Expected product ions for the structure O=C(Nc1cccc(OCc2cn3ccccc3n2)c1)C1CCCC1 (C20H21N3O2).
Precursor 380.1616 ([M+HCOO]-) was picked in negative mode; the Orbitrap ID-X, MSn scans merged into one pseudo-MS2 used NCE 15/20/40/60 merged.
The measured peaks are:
big peaks: [44.998 / 134.025 [C7H4NO2-] / 296.096 / 334.156 [C20H20N3O2-]]
mid-size peaks: [41.998 [CNO-] / 203.095 [C12H13NO2-] / 238.098 [C14H12N3O-]]
small peaks: [91.019 [C6H3O-] / 107.038 [C6H5NO-] / 190.087 [C11H12NO2-] / 202.087 [C12H12NO2-]]
